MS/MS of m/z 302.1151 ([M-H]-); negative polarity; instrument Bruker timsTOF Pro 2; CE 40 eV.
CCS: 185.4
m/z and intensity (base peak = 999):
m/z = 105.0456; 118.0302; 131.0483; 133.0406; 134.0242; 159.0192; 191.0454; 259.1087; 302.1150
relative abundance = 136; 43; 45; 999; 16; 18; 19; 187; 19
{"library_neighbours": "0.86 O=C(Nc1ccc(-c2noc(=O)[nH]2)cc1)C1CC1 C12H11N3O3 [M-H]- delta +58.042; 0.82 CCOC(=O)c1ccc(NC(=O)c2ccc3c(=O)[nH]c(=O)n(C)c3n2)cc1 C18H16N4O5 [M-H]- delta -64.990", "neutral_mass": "303.1219", "formula": "C15H17N3O4", "precursor_ion": "C15H16N3O4-", "groups": "amide; benzene ring", "smiles": "O=C(COC1CCCC1)Nc1ccc(-c2noc(=O)[nH]2)cc1"}
